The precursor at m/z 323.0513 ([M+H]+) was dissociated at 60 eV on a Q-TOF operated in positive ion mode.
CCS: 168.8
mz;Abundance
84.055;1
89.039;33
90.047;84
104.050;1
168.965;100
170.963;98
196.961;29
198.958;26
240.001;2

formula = C13H15BrN4O
smiles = Cc1ccc(Br)cc1C(=O)NCCn1cnnc1C
name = 5-bromo-2-methyl-N-[2-(3-methyl-4H-1,2,4-triazol-4-yl)ethyl]benzamide
